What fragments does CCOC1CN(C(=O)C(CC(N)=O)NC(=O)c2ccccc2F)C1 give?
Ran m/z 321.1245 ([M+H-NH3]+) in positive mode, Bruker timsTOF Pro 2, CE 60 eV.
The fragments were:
74.018;5 / 75.023;24 / 82.030;12 / 95.030;100 / 98.025;5 / 110.023;21 / 110.027;6 / 123.024;98
